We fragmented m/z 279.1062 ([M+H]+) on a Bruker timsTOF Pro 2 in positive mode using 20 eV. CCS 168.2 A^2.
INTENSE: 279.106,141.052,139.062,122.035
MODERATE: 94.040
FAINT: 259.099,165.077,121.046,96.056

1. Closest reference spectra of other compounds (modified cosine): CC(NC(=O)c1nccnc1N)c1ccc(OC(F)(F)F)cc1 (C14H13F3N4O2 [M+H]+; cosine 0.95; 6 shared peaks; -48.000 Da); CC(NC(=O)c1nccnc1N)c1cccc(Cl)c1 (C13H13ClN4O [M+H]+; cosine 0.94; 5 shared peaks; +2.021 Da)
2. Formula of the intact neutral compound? C13H12F2N4O
3. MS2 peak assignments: 165.077 C7H9N4O+, 141.052 C8H7F2+, 139.062 C5H7N4O+, 122.035 C5H4N3O+, 94.040 C4H4N3+
4. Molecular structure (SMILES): CC(NC(=O)c1nccnc1N)c1ccc(F)cc1F
